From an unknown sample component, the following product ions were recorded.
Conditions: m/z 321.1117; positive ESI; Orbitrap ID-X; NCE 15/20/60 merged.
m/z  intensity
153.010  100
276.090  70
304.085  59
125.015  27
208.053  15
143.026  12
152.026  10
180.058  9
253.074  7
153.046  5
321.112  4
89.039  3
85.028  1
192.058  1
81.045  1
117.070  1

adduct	[M+H]+
neutral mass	320.1040
fragments	304.085 C15H15ClN3O2+; 276.090 C14H15ClN3O+; 253.074 C12H14ClN2O2+; 208.053 C11H11ClNO+; 180.058 C10H11ClN+; 153.010 C8H6ClO+; 152.026 C8H7ClN+; 125.015 C7H6Cl+
diagnostic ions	125.015 = chlorobenzyl
formula	C15H17ClN4O2
smiles	C(=O)(NC(C)(Cn1cccn1)C(N)=O)c1ccc(Cl)c(C)c1
